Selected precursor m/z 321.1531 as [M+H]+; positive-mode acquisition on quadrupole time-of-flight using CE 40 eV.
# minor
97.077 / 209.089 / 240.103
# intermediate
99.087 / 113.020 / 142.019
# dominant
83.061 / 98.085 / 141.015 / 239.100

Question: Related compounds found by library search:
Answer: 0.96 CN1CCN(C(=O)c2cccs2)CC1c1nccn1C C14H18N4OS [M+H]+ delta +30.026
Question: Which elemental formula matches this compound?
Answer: C16H18F2N4O
Question: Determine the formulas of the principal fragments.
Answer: 141.015 C7H3F2O+; 98.085 C5H10N2+; 83.061 C4H7N2+
Question: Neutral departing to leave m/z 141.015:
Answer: C9H16N4
Question: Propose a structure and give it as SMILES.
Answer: CN1CCN(C(=O)c2ccc(F)c(F)c2)CC1c1nccn1C
Question: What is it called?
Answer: 4-(3,4-difluorobenzoyl)-1-methyl-2-(1-methyl-1H-imidazol-2-yl)piperazine
